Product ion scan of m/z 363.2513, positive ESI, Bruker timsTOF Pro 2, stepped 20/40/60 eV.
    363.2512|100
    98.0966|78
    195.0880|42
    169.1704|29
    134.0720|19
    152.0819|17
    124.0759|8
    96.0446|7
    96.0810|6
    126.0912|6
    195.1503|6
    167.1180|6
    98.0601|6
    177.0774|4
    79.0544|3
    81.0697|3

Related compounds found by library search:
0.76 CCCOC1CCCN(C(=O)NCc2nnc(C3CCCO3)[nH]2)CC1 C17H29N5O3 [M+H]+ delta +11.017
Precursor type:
[M+H]+
Formula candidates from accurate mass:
C18H30N6O2 (+2.8 ppm), C20H36F2OS (-4.1 ppm), C13H28F2N10 (-7.2 ppm), C23H30N4 (-8.3 ppm), C16H29F3N6 (+9.5 ppm); 23 CHNOPSFCl formulas within 10 ppm
Give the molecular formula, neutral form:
C18H30N6O2
Best-matching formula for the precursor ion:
C18H31N6O2+
Rings/DBs:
7
Predicted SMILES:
O=C(NCc1nnc(C2CCCO2)[nH]1)N1CCCC(N2CCCC2)CC1
